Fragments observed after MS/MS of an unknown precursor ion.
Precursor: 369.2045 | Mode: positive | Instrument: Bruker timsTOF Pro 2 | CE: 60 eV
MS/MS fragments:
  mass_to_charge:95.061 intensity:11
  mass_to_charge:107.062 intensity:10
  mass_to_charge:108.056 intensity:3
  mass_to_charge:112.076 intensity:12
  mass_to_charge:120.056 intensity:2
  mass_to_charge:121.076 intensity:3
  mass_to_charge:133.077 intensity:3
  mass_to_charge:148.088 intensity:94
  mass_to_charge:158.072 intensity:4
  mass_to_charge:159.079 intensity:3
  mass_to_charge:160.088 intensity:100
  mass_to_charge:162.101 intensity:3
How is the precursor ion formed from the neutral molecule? [M+H]+. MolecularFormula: C19H24N6O2. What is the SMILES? Cc1cc(C)n2c(CN3CCOC(C)C3c3nc(C4CC4)no3)cnc2n1.
